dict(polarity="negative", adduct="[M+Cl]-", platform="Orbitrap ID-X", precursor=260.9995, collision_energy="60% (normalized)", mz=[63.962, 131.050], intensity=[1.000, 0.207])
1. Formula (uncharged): C10H10O4S
2. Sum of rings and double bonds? 6
3. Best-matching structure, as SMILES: O=C(O)CC1CS(=O)(=O)c2ccccc21
